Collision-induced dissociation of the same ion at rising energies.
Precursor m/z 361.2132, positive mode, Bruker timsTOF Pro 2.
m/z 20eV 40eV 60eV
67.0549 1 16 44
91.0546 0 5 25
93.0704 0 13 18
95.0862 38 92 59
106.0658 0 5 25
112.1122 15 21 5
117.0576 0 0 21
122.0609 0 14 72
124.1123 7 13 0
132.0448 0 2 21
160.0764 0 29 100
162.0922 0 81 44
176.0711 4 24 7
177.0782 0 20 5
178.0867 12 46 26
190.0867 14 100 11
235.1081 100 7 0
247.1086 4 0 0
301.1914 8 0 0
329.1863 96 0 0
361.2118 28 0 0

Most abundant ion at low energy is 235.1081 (C12H15N2O3+); at high energy it is 160.0764 (C10H10NO+).
- Precursor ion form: [M+H]+
- Main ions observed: 329.1863 C19H25N2O3+; 235.1081 C12H15N2O3+; 190.0867 C11H12NO2+; 178.0867 C10H12NO2+; 177.0782 C10H11NO2+; 176.0711 C10H10NO2+; 162.0922 C10H12NO+; 160.0764 C10H10NO+
- Elemental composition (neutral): C20H28N2O4
- Write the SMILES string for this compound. C1CC(=O)N(c2ccc(OCC(=O)NC3C(C)C(OC)C3(C)C)cc2)C1
